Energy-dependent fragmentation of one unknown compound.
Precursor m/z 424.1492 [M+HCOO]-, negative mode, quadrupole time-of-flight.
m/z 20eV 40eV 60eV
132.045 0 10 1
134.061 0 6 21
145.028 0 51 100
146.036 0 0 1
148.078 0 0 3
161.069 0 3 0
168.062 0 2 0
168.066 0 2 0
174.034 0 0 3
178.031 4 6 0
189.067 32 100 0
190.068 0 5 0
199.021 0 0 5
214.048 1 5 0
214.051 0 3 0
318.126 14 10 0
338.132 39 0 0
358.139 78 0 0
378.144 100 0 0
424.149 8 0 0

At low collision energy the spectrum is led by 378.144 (C19H19F3N3O2-); at high energy, 145.028 (C7H4F3-) takes over.
Based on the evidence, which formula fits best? C19H20F3N3O2. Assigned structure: CNC(=O)c1ccc(CNC(=O)NC(C)c2ccc(C(F)(F)F)cc2)cc1.
